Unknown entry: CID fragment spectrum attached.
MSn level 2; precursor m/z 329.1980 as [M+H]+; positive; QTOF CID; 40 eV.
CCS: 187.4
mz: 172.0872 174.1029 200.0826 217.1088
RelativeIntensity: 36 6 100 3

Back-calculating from [M+H]+, 329.1980 - 1.0073 yields a neutral mass of 328.1907 Da.
With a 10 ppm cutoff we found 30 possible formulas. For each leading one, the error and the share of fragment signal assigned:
C11H24N10S +0.3 ppm, 75%
C18H24N4O2 +2.4 ppm, 100%
C16H29N2O3P -2.6 ppm, 100%
C17H29ClN2O2 -3.1 ppm, 100%
Fragment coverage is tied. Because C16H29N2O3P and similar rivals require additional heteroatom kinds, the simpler C18H24N4O2 is chosen (+2.4 ppm; RDBE 9).
Reading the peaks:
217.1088 C11H13N4O+, loss of C7H12O
200.0826 C11H10N3O+, loss of C7H15NO
174.1029 C10H12N3+, loss of C8H13NO2
172.0872 C10H10N3+, loss of C8H15NO2
Spectrum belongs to 4-(5-ethyl-1H-1,2,4-triazol-3-yl)-N-[(2-methyloxan-2-yl)methyl]benzamide (C18H24N4O2); structure given as c1cc(C(=O)NCC2(C)CCCCO2)ccc1-c1n[nH]c(CC)n1.
